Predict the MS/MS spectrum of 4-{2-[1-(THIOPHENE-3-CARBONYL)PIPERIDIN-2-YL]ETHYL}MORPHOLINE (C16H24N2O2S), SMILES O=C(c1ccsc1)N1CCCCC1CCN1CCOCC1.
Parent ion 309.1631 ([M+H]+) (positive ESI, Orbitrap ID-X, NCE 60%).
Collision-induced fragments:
{"ions": [[110.9897, 100, "C5H3OS+"], [194.0632, 14, "C10H12NOS+"], [222.0946, 16, "C12H16NOS+"]]}
